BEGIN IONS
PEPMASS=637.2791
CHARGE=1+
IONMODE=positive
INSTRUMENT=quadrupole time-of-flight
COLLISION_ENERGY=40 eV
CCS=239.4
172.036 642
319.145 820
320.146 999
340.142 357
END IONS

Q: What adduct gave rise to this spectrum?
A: [2M+H]+
Q: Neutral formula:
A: C20H18N2O2
Q: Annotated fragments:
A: 319.145 C20H19N2O2+
